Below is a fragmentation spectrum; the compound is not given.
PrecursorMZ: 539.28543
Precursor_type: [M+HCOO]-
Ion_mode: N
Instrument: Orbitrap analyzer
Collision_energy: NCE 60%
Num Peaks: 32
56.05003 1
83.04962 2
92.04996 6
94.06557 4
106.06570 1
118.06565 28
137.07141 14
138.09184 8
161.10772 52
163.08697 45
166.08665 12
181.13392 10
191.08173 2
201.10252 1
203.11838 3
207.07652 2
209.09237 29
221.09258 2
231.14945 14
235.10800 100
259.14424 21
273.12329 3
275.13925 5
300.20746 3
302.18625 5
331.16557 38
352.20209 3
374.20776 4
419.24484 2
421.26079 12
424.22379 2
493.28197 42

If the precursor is [M+HCOO]-, then M = 539.28543 - 44.9982 = 494.2872 Da.
There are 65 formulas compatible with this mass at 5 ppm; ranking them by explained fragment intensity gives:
C19H37F3N10S -0.6 ppm, 91%
C26H37F3N4O2 +0.7 ppm, 91%
C21H35FN10O3 -1.1 ppm, 91%
C28H38N4O4 -4.2 ppm, 91%
Parsimony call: C28H38N4O4 (-4.2 ppm, RDBE 12) beats C19H37F3N10S, which covers the fragments equally but needs more heteroatom kinds.
Assigned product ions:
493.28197 C28H37N4O4-, loss of formic acid from the adduct (CH2O2)
331.16557 C18H23N2O4-, loss of C11H16N2O2
235.10800 C12H15N2O3-, loss of C17H24N2O3
209.09237 C10H13N2O3-, loss of C19H26N2O3
163.08697 C9H11N2O-, loss of C20H28N2O5
161.10772 C10H13N2-, loss of C19H26N2O6
118.06565 C8H8N-, loss of C21H31N3O6
Rough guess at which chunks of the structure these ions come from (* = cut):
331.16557 *C(=O)C(C)C1CCN(C(=O)c2[nH]c(C)c(C(=O)OCC)c2C)CC1
209.09237 *N(*)C(=O)c1[nH]c(C)c(C(=O)OCC)c1C
161.10772 *N1CCN(c2ccccc2)CC1
Output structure CCOC(=O)c1c(C)[nH]c(C(=O)N2CCC(C(C)C(=O)N3CCN(c4ccccc4)CC3)CC2)c1C, formula C28H38N4O4.
